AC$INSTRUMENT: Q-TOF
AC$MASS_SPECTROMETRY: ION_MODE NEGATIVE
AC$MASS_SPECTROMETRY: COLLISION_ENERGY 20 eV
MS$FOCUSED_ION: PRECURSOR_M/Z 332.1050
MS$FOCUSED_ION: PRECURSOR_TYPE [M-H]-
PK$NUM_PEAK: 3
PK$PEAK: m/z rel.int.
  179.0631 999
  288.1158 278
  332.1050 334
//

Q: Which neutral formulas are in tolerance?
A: C9H24N3O6PS (-0.2 ppm), C18H20ClNO3 (-2.7 ppm), C12H12FN9O2 (+7.4 ppm), C9H19N9OS2 (-9.4 ppm); 69 CHNOPSFCl formulas within 10 ppm
Q: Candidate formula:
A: C18H20ClNO3
Q: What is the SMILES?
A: CC1(C)C(c2ccc(Cl)cc2)CCN1Cc1ccoc1C(=O)O
